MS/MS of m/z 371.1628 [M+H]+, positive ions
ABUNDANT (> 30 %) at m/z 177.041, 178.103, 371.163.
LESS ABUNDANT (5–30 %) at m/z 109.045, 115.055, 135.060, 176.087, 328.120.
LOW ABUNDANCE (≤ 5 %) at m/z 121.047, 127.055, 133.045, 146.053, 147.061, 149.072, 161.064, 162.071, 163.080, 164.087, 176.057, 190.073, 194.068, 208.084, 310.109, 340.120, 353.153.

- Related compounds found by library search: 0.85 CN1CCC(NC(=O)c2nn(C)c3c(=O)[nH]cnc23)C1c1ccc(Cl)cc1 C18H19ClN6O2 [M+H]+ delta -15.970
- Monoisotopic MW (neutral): 370.1554
- Proposed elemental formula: C18H19FN6O2
- Label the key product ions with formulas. 328.120 C16H15FN5O2+, 178.103 C11H13FN+, 177.041 C7H5N4O2+, 135.060 C9H8F+, 109.045 C7H6F+
- Key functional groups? amide; tertiary amine; benzene ring; pyrrolidine; pyrazole; pyrimidine; aryl fluoride
- SMILES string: CN1CCC(NC(=O)c2nn(C)c3c(=O)[nH]cnc23)C1c1ccc(F)cc1
- Instrument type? Bruker timsTOF Pro 2
- Energy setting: stepped 20/40/60 eV
- CCS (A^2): 191.1
